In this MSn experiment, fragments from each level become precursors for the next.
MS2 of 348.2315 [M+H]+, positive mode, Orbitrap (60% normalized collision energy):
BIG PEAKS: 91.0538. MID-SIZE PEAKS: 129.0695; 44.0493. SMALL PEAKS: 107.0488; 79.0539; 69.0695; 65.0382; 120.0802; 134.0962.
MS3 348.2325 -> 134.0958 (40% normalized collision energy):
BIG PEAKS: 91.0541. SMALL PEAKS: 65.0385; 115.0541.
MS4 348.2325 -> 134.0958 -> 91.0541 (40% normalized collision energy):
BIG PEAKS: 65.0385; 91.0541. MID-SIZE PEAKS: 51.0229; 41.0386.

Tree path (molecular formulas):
C24H30NO+ -(C15H18O)-> C9H12N+ -(C2H5N)-> C7H7+
formula	C24H29NO
smiles	CN(CC#CCC(O)(c1ccccc1)C1CCCC1)Cc1ccccc1
